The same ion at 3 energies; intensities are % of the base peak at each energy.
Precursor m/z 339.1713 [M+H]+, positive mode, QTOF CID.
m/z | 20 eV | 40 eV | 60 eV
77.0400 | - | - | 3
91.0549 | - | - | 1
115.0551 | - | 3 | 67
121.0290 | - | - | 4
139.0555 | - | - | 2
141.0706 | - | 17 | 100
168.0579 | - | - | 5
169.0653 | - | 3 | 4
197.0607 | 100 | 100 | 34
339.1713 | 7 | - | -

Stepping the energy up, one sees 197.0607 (C13H9O2+) lose its lead to 141.0706 (C11H9+).
1. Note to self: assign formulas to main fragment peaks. 197.0607 C13H9O2+, 141.0706 C11H9+
2. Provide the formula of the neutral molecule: C20H22N2O3
3. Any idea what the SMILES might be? CC(=O)N1CCCN(C(=O)c2ccc(Oc3ccccc3)cc2)CC1
